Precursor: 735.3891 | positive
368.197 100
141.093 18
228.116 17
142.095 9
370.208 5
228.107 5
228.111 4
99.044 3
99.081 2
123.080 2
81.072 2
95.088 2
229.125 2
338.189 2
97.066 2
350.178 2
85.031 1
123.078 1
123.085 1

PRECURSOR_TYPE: [2M+H]+. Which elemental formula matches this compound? C21H25N3O3. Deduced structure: O=C(CCC1CCCCO1)Nc1ccc(C(=O)NCc2ccncc2)cc1. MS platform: Bruker timsTOF Pro 2. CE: stepped 20/40/60 eV. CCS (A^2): 285.7.
